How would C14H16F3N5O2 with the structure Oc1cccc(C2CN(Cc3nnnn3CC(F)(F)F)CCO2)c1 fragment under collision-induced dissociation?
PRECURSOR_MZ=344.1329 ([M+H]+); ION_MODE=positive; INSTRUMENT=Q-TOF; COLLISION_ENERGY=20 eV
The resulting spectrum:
HIGH (>30%): 67.015, 192.104 [C11H14NO2+]. MID (5-30%): 163.046, 235.004.
